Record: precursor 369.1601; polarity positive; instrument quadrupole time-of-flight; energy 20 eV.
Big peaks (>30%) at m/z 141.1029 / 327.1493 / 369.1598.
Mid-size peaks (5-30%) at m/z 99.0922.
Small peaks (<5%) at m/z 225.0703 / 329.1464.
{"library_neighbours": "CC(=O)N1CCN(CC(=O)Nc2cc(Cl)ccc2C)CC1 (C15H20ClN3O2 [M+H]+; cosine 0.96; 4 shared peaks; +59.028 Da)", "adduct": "[M+H]+", "candidate_formulas": "C11H19F3N8O3 (-1.1 ppm), C16H24N4O4S (+2.7 ppm), C14H26F2N4OS2 (+3.3 ppm); 80 CHNOPSFCl formulas within 10 ppm", "formula": "C16H24N4O4S", "rdbe": "7", "smiles": "CC(=O)N1CCN(CC(=O)Nc2cc(S(N)(=O)=O)cc(C)c2C)CC1"}
